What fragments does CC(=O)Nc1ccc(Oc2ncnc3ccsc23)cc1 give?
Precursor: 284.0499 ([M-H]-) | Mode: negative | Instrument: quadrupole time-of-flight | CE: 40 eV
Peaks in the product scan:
Mass	78.035	106.030	107.991	134.025	135.002	149.049	150.997	158.036	208.052	241.032	242.040	284.050
intensity	2	6	4	100	5	14	91	3	3	20	11	3
CCS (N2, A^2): 165.9
